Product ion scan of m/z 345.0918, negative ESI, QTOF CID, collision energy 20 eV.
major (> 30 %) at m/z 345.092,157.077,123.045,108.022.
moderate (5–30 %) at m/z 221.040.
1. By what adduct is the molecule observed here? [M-H]-
2. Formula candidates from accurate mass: C17H18N2O4S (+1.0 ppm), C13H18N2O9 (-6.2 ppm), C20H20ClFS (+9.4 ppm); 93 CHNOPSFCl formulas within 10 ppm
3. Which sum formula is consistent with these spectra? C17H18N2O4S
4. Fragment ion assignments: 221.040 C10H9N2O2S-; 123.045 C7H7O2-; 108.022 C6H4O2-
5. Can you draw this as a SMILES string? COc1ccc(OCCS(=O)(=O)Nc2ccc(CC#N)cc2)cc1
